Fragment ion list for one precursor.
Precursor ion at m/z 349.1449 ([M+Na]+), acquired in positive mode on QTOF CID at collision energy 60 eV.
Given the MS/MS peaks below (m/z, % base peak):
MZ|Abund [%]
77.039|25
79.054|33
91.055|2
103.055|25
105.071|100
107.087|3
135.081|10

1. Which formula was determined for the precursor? C17H26NaO4S+
2. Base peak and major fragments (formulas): 135.081 C9H11O+; 105.071 C8H9+; 103.055 C8H7+; 79.054 C6H7+; 77.039 C6H5+
3. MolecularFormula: C17H26O4S
4. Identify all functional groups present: alcohol, methoxy, benzene ring
5. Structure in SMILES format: COc1ccc(C)cc1CS(=O)(=O)CC1(O)CCC(C)CC1
